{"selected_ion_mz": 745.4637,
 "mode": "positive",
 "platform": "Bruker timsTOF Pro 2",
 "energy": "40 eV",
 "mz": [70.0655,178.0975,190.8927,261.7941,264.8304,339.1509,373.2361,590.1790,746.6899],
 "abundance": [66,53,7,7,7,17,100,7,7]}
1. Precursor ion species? [2M+H]+
2. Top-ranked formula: C19H28N6O2
3. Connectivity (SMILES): CC(NC(=O)N1CCCC1c1cnn(C)c1)c1nc(C2CCCCC2)no1
